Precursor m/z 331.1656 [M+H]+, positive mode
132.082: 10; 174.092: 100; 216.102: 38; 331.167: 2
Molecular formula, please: C18H22N2O4
Exercise: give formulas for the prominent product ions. 216.102 C13H14NO2+, 174.092 C11H12NO+, 132.082 C9H10N+
Functional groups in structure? carboxylic acid, amide, benzene ring
Enter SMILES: CC(=O)N1CCc2ccccc2C1CC(=O)N(CC(=O)O)C1CC1
Which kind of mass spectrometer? Bruker timsTOF Pro 2
Collision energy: 20 eV
Collision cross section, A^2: 175.6
